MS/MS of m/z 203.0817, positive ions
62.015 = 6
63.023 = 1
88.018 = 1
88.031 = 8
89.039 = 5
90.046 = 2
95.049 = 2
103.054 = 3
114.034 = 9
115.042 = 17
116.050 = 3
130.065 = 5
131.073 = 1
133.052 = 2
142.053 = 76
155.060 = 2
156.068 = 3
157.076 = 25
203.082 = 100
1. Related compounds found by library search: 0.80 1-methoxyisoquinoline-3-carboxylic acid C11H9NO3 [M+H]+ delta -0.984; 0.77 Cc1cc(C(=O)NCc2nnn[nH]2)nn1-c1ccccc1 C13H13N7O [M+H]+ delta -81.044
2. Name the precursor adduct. [M+H]+
3. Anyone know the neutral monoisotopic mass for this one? 202.0742
4. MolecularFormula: C11H10N2O2
5. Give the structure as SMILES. C(=O)(O)c1nc(-c2ccccc2)cn1C
6. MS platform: Orbitrap ID-X, MSn scans merged into one pseudo-MS2
7. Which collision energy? stepped or merged NCE 20/40/45/60
